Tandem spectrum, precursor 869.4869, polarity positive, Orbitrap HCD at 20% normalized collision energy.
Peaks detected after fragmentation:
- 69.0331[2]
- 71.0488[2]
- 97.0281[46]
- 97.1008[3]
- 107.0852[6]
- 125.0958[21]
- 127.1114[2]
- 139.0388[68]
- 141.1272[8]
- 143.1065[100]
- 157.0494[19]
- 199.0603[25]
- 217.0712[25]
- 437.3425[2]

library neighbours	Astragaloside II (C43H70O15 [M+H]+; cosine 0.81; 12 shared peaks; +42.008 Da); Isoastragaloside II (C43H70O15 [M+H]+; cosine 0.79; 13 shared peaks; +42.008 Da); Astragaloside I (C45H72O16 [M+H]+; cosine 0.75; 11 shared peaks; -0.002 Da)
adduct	[M+H]+
neutral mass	868.4820
formula	C45H72O16
fragments	217.0712 C9H13O6+; 199.0603 C9H11O5+; 157.0494 C7H9O4+; 143.1065 C8H15O2+; 141.1272 C9H17O+; 139.0388 C7H7O3+; 125.0958 C8H13O+; 97.0281 C5H5O2+
class	Steroids and steroid derivatives / Steroidal glycosides
smiles	CC(=O)OC1COC(OC2CCC34CC35CCC3(C)C(C6(C)CCC(C(C)(C)O)O6)C(O)CC3(C)C5CC(OC3OC(CO)C(O)C(O)C3O)C4C2(C)C)C(OC(C)=O)C1O
name	Isoastragaloside I
